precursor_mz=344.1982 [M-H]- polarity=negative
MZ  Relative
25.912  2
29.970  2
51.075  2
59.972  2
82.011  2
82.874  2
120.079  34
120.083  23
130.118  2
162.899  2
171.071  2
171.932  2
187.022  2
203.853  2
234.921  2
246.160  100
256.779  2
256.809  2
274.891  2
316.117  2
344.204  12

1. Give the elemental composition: C19H27N3O3
2. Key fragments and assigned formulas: 246.160 C14H20N3O-, 120.083 C8H10N-
3. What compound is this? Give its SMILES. Cc1cccc(NC(=O)CN2CCN(C(C(=O)O)C3CC3)CC2)c1C
4. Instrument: Bruker timsTOF Pro 2
5. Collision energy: 40 eV
6. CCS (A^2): 200.9
